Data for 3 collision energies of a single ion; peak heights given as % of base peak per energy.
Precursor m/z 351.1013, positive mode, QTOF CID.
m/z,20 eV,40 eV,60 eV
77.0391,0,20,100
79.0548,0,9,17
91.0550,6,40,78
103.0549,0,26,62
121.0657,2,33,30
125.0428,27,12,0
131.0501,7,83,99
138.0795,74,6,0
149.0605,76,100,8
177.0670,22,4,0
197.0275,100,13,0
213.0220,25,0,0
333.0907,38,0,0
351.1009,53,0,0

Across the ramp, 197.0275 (C9H9O3S+) is the base peak at the low end and 77.0391 (C6H5+) at the high end.
Q: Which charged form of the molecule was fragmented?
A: [M+H]+
Q: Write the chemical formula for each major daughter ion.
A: 333.0907 C16H17N2O4S+, 213.0220 C9H9O4S+, 197.0275 C9H9O3S+, 149.0605 C9H9O2+, 138.0795 C7H10N2O+, 131.0501 C9H7O+, 125.0428 C7H9S+, 121.0657 C8H9O+
Q: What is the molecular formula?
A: C16H18N2O5S
Q: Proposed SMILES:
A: O=S(=O)(Nc1c(C)noc1C1CC1)c1cc(C(=O)O)c(C)cc1C
Q: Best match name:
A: 5-[(5-cyclopropyl-3-methyl-1,2-oxazol-4-yl)sulfamoyl]-2,4-dimethylbenzoic acid
